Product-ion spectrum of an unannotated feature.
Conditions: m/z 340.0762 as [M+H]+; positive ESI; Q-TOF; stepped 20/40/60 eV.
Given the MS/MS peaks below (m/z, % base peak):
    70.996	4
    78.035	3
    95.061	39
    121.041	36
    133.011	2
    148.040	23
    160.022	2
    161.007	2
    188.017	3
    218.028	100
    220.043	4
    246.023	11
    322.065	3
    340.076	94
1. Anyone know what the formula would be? C17H13N3O3S
2. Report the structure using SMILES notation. O=C(Cc1csc(-c2ccc3c(c2)OCO3)n1)Nc1cccnc1
3. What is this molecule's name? 2-[2-(1,3-dioxaindan-5-yl)-1,3-thiazol-4-yl]-N-(pyridin-3-yl)acetamide
